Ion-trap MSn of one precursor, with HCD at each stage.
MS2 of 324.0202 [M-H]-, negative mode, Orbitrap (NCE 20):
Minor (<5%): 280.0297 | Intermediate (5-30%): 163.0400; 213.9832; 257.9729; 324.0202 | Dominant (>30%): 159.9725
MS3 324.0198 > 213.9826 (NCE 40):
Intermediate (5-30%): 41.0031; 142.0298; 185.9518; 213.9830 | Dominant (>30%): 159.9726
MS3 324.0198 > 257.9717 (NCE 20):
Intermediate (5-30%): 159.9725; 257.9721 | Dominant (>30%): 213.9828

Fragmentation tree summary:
C15H12Cl2NO3- -(C6H6O2)-> C9H6Cl2NO-
C15H12Cl2NO3- -(C5H6)-> C10H6Cl2NO3-
FORMULA: C15H13Cl2NO3
SMILES: O=C(O)C1C2C=CC(C2)C1C(=O)Nc1ccc(Cl)c(Cl)c1
